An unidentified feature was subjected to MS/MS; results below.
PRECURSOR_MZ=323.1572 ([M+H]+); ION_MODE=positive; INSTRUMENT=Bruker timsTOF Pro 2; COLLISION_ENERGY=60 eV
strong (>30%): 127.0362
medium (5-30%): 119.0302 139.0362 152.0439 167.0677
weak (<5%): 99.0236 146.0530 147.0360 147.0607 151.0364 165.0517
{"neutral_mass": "322.1493", "formula": "C17H20F2N2O2", "smiles": "CC1CN(C(=O)C2(c3ccc(F)cc3F)CCC2)CC1C(N)=O"}
